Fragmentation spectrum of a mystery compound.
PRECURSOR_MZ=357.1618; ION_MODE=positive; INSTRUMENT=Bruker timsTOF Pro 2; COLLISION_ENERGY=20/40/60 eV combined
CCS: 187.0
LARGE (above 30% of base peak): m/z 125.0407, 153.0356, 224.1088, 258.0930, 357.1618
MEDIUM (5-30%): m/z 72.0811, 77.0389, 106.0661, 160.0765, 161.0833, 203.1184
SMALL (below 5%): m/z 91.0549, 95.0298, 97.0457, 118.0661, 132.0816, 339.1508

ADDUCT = [M+H]+
NEUTRAL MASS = 356.1536
FRAGMENTS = 224.1088 C12H15FNO2+; 203.1184 C12H15N2O+; 161.0833 C10H11NO+; 153.0356 C8H6FO2+; 125.0407 C7H6FO+; 97.0457 C6H6F+; 77.0389 C6H5+; 72.0811 C4H10N+
DIAGNOSTIC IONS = 77.0389 = phenyl
FORMULA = C20H21FN2O3
RDBE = 11
SMILES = CCN(Cc1ccc(C(=O)O)cc1F)C1CCN(c2ccccc2)C1=O
